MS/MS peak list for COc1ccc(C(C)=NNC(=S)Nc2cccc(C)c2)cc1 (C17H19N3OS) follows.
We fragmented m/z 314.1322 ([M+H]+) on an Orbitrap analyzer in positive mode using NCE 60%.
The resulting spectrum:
# ABUNDANT (30-100%)
95.0488; 134.0599; 148.0756; 149.0835
# LESS ABUNDANT (5-30%)
42.0337; 77.0383; 79.0539; 92.0253; 93.0570; 105.0444; 108.0805; 109.0645; 121.0646; 125.0595; 133.0521; 135.0551; 150.0913
# LOW ABUNDANCE (0-5%)
53.0384; 132.0680; 139.0211
